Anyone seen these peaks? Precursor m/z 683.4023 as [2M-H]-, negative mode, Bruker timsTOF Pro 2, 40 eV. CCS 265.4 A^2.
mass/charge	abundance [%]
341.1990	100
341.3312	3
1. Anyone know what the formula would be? C19H26N4O2
